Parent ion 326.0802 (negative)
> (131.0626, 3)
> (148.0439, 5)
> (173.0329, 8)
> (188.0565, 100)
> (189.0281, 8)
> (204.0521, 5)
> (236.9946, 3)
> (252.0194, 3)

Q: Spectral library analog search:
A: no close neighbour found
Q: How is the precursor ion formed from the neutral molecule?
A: [M-H]-
Q: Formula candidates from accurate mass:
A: C10H19Cl2N5O3 (+3.0 ppm), C11H16F3N3O3S (+3.1 ppm), C13H17N3O5S (-4.3 ppm), C9H18F4NO5P (+4.9 ppm); 68 CHNOPSFCl formulas within 10 ppm
Q: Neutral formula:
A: C11H16F3N3O3S
Q: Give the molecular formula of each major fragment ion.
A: 173.0329 C7H4F3N2-
Q: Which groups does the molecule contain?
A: alcohol, sulfonamide, pyridine, trifluoromethyl
Q: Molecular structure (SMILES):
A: CCNc1ncc(S(=O)(=O)N(C)CCO)cc1C(F)(F)F
Q: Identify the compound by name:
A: 6-(ethylamino)-N-(2-hydroxyethyl)-N-methyl-5-(trifluoromethyl)pyridine-3-sulfonamide
Q: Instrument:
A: Bruker timsTOF Pro 2
Q: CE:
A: 40 eV
Q: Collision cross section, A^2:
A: 167.3
